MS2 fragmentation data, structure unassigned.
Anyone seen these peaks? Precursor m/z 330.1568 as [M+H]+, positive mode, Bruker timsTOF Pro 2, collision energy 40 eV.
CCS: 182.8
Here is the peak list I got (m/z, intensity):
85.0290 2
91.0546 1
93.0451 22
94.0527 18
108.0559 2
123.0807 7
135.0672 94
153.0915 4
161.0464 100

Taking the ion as [M+H]+, the neutral mass is 330.1568 - 1.0073 = 329.1495 Da.
Elemental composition C16H19N5O3 (+2.2 ppm, RDBE 10), picked from 41 formulas within 10 ppm.
Sub-formulas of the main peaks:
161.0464 C7H5N4O+, loss of C9H15NO2
153.0915 C9H13O2+, loss of C7H7N5O
135.0672 C6H7N4+, loss of C10H13NO3
123.0807 C8H11O+, loss of C8H9N5O2
Record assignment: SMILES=CCc1ccc(C(COC)NC(=O)Nc2nnc3ccccn23)o1; formula=C16H19N5O3
